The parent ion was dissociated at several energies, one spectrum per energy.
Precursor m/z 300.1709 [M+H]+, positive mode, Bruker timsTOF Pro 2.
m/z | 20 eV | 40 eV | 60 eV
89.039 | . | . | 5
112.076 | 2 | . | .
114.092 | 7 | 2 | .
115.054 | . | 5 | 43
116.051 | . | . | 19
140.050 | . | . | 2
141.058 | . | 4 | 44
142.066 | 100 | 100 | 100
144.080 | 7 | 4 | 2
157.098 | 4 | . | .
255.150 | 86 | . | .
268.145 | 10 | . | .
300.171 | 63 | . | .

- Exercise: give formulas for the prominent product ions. 268.145 C16H18N3O+, 255.150 C16H19N2O+, 142.066 C10H8N+, 141.058 C10H7N+, 116.051 C8H6N+
- Composition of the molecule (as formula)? C17H21N3O2
- What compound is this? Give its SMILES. COCC1(C(N)=O)CCCN1Cc1ccc2ncccc2c1
